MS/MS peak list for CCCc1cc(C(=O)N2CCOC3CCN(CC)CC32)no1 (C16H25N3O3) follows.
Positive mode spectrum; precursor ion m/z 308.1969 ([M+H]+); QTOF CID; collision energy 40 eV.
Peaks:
110.0968 100 C7H12N+
181.0977 70 C9H13N2O2+
138.0554 66 C7H8NO2+
137.0714 54 C7H9N2O+
98.0969 21 C6H12N+
84.0808 20 C5H10N+
82.0652 18 C5H8N+
308.1971 14 C16H26N3O3+
108.0808 11 C7H10N+
112.0760 11 C6H10NO+
112.1121 9 C7H14N+
197.1288 8 C10H17N2O2+
126.0917 6 C7H12NO+
128.1070 6 C7H14NO+
80.0495 5 C5H6N+
96.0815 5 C6H10N+
Ion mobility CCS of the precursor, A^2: 178.7
